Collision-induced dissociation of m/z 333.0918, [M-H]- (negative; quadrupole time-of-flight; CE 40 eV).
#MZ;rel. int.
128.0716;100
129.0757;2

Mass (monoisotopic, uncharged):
334.0987
Predicted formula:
C16H18N2O4S
Major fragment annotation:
128.0716 C6H10NO2-
Structure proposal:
Cc1oc(-c2cccs2)nc1CC(=O)N1CCCCC1C(=O)O
Name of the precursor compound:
(2R)-1-{2-[5-methyl-2-(thiophen-2-yl)-1,3-oxazol-4-yl]acetyl}piperidine-2-carboxylic acid
